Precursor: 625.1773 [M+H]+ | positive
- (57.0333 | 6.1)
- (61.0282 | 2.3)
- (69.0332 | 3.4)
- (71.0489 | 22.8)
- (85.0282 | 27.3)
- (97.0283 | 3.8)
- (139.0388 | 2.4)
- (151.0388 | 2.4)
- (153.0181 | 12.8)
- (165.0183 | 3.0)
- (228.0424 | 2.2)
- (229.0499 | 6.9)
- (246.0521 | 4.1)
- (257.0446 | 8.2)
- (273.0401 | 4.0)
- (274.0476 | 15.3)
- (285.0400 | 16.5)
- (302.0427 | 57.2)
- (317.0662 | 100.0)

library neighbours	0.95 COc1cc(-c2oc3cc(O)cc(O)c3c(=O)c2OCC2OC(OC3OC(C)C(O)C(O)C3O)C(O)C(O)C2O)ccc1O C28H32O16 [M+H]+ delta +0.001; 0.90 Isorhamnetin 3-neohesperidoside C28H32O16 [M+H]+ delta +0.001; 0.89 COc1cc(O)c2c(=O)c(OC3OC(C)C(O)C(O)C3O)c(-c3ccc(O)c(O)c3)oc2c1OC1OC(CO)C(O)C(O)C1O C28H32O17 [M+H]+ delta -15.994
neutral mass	624.1690
formula	C28H32O16
diagnostic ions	153.0181 = flavonoid A-ring RDA ion (1,3A+)
class	Flavonoids / Flavonoid glycosides
np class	Shikimates and Phenylpropanoids / Flavonoids
smiles	COc1cc(-c2oc3cc(O)cc(O)c3c(=O)c2OC2OC(COC3OC(C)C(O)C(O)C3O)C(O)C(O)C2O)ccc1O
instrument	Orbitrap ID-X
collision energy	NCE 60%
